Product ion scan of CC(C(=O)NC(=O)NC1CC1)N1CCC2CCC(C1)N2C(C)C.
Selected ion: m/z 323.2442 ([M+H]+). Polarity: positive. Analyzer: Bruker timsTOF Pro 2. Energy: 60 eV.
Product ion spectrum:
HIGH, 30-100%: 82.0655,86.0969,110.0970
MID, 5-30%: 68.0496,70.0662,72.0810,79.0544,80.0498,81.0704,84.0809,96.0811,98.0967,108.0812,124.1125,126.1275,153.1395
CCS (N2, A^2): 175.6
